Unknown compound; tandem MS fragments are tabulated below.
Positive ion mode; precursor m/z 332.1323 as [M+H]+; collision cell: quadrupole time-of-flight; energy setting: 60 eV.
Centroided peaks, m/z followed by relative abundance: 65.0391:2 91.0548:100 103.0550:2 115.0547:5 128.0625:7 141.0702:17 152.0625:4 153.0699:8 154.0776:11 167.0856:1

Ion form [M+H]+; neutral M computed as 332.1323 - 1.0073 = 331.1250.
Of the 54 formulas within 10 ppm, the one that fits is C18H21NO3S (+2.4 ppm, RDBE 9).
Sub-formulas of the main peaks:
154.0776 C12H10+, loss of C6H12NO3S
153.0699 C12H9+, loss of C6H13NO3S
141.0702 C11H9+, loss of C7H13NO3S
128.0625 C10H8+, loss of C8H14NO3S
91.0548 C7H7+, loss of C11H15NO3S
Everything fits O=C(CS(=O)(=O)C1CC1)N1C2C=C(c3ccccc3)CC1CC2, a C18H21NO3S molecule.
